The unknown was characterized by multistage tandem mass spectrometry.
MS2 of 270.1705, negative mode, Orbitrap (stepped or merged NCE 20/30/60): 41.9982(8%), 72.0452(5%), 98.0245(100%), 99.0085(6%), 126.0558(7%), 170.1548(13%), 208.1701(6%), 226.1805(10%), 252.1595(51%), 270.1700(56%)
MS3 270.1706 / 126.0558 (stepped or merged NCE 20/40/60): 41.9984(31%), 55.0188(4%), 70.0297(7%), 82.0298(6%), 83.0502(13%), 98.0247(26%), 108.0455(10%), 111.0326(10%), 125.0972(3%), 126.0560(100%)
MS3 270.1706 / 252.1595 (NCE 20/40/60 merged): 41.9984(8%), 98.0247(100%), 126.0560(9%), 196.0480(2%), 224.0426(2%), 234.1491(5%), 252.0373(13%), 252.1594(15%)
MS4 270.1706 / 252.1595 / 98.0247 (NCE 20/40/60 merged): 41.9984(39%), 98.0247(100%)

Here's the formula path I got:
C14H24NO4-, minus C8H16O2 gives C6H8NO2-
C14H24NO4-, minus H2O gives C14H22NO3-, minus C10H18O gives C4H4NO2-
adduct: [M-H]-
formula: C14H25NO4
class: Fatty amides
smiles: CCCCCCCC(=O)C(C)NC(=O)CCC(=O)O
